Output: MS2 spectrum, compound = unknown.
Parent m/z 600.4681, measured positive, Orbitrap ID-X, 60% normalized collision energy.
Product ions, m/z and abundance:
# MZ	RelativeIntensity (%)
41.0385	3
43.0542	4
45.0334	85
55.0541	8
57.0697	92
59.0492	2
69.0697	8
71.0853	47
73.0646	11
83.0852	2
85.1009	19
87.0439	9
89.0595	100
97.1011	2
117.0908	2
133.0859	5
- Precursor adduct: [M+NH4]+
- State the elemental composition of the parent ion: C30H66NO10+
- Hallmark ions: 57.0697 = butyl cation
- Candidate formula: C30H62O10
- What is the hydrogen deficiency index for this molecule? 0
- Please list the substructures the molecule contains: alcohol, long alkyl chain
- Best-matching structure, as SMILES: CCCCCCCCCCCCOCCOCCOCCOCCOCCOCCOCCOCCOCCO
- Proposed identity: Polidocanol
